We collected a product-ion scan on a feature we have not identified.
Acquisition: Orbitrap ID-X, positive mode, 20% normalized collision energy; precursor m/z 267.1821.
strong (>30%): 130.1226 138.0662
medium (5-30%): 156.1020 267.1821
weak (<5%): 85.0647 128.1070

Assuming [M+H]+, subtracting the adduct gives 267.1821 - 1.0073 = 266.1748 Da for the neutral.
Mass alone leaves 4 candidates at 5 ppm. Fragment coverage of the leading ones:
C13H22N4O2 +2.1 ppm, 100%
C10H23FN4O3 -2.2 ppm, 50%
C11H27N2O3P -4.2 ppm, 50%
C12H27ClN2O2 -4.8 ppm, 48%
Selected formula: C13H22N4O2 (error +2.1 ppm, RDBE 5).
Fragment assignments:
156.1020 C8H14NO2+, loss of C5H9N3
138.0662 C6H8N3O+, loss of C7H15NO
130.1226 C7H16NO+, loss of C6H7N3O
Substructures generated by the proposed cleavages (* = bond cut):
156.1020 *C(=O)N(CC)CC1CCCO1
138.0662 *C(=O)Nc1cc(C)nn1C
130.1226 *N(CC)CC1CCCO1
Formula C13H22N4O2 - structure CCN(CC1CCCO1)C(=O)Nc1cc(C)nn1C.
